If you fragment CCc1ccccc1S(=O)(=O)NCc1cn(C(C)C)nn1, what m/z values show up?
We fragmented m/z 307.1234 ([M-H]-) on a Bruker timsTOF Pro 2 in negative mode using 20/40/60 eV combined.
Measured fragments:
105.0708=4 (C8H9-)
110.0718=5 (C5H8N3-)
121.0653=3
169.0330=55 (C8H9O2S-)
184.0435=85 (C8H10NO2S-)
194.0281=11
235.0549=28
279.1173=18
307.1235=100 (C14H19N4O2S-)
